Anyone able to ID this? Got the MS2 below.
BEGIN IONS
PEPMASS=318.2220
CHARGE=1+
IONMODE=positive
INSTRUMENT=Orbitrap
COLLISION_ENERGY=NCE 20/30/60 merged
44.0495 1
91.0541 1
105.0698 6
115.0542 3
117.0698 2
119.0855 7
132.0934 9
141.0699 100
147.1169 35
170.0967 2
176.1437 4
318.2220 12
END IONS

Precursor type [M+H]+; M(neutral) = 318.2220 - 1.0073 = 317.2147 Da.
6 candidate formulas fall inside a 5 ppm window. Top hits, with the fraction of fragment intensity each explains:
C10H26F3N7O -1.2 ppm, 80%
C23H27N +1.2 ppm, 100%
C20H28FNO -2.4 ppm, 100%
Equal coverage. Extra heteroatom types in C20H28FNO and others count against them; C23H27N stands (+1.2 ppm, RDBE 11).
Going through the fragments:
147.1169 C11H15+, loss of C12H13N
141.0699 C11H9+, loss of C12H19N
132.0934 C10H12+, loss of C13H16N
119.0855 C9H11+, loss of C14H17N
105.0698 C8H9+, loss of C15H19N
Structural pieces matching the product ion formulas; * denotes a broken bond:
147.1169 *Cc1ccc(C(C)(C)C)cc1
141.0699 *Cc1cccc2ccccc12
132.0934 *c1ccc(C(C)(C)C)cc1
Class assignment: Benzenoids / Naphthalenes
Our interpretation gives butenafine (C23H27N): CN(Cc1ccc(C(C)(C)C)cc1)Cc1cccc2ccccc12
